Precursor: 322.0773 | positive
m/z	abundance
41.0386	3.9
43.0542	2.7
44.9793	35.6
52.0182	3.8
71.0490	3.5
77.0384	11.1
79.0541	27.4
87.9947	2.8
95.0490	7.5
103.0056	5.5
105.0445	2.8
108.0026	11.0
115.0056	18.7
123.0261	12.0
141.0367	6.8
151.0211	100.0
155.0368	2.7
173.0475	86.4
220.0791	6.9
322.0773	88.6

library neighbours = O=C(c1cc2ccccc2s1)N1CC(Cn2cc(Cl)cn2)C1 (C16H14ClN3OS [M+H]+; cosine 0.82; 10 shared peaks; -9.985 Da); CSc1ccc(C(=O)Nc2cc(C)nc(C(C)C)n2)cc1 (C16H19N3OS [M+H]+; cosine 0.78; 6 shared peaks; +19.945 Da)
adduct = [M+H]+
candidate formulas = C14H16N3O2PS (-0.2 ppm), C15H16ClN3OS (-0.7 ppm), C9H20FNO6S2 (-4.9 ppm); 34 CHNOPSFCl formulas within 5 ppm
formula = C15H16ClN3OS
precursor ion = C15H17ClN3OS+
fragments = 151.0211 C8H7OS+; 79.0541 C6H7+; 44.9793 CHS+
instrument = Orbitrap ID-X, MSn scans merged into one pseudo-MS2
collision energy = stepped or merged NCE 20/30/40/60
